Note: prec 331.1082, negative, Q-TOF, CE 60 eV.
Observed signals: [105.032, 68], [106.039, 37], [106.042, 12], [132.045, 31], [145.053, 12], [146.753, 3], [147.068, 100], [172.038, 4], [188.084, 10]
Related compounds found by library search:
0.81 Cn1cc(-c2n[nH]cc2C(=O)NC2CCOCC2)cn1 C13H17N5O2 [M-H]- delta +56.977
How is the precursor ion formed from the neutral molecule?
[M+Cl]-
State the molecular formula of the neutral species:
C15H16N6O
Determine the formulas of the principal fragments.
147.068 C7H7N4-; 132.045 C8H6NO-; 106.039 C5H4N3-
Functional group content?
amide, pyridine, imidazole, pyrazole
Give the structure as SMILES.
Cc1[nH]nc2ncc(NC(=O)C3CCn4cncc4C3)cc12
